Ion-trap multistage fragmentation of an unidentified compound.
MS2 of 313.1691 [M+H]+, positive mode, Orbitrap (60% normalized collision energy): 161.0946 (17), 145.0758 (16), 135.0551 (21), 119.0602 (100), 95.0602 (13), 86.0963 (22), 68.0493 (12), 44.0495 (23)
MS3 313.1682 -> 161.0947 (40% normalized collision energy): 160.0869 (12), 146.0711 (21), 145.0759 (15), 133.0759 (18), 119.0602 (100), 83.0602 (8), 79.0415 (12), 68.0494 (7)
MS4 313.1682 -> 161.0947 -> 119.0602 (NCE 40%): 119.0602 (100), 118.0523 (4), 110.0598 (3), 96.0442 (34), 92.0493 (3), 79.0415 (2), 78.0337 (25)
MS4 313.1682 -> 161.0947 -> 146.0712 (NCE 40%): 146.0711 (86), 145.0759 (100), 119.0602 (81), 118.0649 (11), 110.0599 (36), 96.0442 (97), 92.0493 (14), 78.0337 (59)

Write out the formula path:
C14H25N4O2S+ -(C5H14NO2S)-> C9H11N3+ -(C2H4N)-> C7H7N2+
C14H25N4O2S+ -(C5H14NO2S)-> C9H11N3+ -(CH3)-> C8H8N3+
{"formula": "C14H24N4O2S", "name": "N-ethyl-2-(4-isopropyl-1-piperazinyl)-3-pyridinesulfonamide", "smiles": "c1(N2CCN(C(C)C)CC2)ncccc1S(=O)(=O)NCC"}
